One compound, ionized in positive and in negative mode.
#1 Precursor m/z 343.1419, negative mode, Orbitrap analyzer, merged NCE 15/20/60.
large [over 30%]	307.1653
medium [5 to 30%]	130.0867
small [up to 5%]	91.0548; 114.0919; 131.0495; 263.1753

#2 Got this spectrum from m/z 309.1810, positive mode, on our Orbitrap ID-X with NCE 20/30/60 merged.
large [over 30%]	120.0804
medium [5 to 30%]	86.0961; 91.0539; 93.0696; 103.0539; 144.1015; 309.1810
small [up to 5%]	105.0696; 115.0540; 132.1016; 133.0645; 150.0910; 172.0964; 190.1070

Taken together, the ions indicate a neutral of 308.1725 from 343.1419 as [M+Cl]-, 308.1737 from 309.1810 as [M+H]+.
Question: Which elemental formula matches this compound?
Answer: C16H24N2O4
Question: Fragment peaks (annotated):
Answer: from the [M+Cl]- precursor, 307.1653 C16H23N2O4-, 130.0867 C6H12NO2-
Question: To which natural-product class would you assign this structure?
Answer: Amino acids and Peptides; Small peptides; Dipeptides
Question: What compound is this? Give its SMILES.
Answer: CC(C)CC(NC(=O)C(O)C(N)Cc1ccccc1)C(=O)O
Question: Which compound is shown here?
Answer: Bestatin
